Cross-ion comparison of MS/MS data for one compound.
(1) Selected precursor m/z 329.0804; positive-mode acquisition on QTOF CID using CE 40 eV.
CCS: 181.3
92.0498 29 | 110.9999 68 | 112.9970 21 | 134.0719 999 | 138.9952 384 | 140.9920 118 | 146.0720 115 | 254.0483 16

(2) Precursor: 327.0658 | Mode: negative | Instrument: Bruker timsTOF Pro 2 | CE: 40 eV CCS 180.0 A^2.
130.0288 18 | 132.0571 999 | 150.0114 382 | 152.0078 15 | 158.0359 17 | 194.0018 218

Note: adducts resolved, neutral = 328.0731 from 329.0804 as [M+H]+; 328.0731 from 327.0658 as [M-H]-.
- What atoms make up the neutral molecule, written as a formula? C16H13ClN4O2
- Determine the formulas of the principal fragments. from the [M+H]+ precursor, 146.0720 C8H8N3+; 138.9952 C7H4ClO+; 134.0719 C7H8N3+; 110.9999 C6H4Cl+
- Translate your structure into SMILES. O=C(CNC(=O)c1cccc(Cl)c1)Nc1nc2ccccc2[nH]1
